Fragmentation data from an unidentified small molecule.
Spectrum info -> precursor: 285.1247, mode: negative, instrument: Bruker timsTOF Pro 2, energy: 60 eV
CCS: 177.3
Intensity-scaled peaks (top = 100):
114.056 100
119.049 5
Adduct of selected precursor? [M-H]-. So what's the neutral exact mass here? 286.1317. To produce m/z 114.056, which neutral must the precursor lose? C11H9NO. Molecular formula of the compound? C16H18N2O3. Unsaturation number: 9. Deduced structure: Cc1oc(-c2ccccc2)nc1CN1CCCC1C(=O)O.
